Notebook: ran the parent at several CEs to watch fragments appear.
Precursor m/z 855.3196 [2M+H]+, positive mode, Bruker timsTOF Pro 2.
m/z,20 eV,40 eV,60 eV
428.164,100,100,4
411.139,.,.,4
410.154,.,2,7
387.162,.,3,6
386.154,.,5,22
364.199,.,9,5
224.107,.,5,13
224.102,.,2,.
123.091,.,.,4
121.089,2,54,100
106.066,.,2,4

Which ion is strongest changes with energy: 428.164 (C22H26N3O4S+) at the low end, 121.089 (C8H11N+) at the high end.
Main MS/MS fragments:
428.164 C22H26N3O4S+; 121.089 C8H11N+
Best-fit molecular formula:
C22H25N3O4S
Structure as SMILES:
Cc1ccc(NS(=O)(=O)c2ccc(C(=O)N3C4CCC3CC(=O)NC4)cc2)cc1C
